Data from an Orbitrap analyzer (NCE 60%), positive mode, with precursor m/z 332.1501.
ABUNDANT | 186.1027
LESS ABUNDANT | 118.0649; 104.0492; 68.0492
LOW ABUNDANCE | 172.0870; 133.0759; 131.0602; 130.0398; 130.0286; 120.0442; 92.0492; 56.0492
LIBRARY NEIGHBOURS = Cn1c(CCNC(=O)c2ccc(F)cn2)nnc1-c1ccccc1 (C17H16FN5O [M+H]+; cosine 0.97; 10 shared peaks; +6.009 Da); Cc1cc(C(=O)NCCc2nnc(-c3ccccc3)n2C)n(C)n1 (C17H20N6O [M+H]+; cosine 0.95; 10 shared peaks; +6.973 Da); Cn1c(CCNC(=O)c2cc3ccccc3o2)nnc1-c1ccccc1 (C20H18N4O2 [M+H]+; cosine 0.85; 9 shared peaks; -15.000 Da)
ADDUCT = [M+H]+
CANDIDATE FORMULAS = C13H24F3NO3S (-0.2 ppm), C19H17N5O (-1.5 ppm), C16H23F2NO2S (+3.2 ppm), C16H18FN5O2 (-4.9 ppm); 21 CHNOPSFCl formulas within 5 ppm
FORMULA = C19H17N5O
FRAGMENTS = 186.1027 C11H12N3+; 130.0286 C8H4NO+; 118.0649 C8H8N+; 104.0492 C7H6N+
GROUPS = amide; nitrile; benzene ring
SMILES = Cn1c(CCNC(=O)c2cccc(C#N)c2)nnc1-c1ccccc1
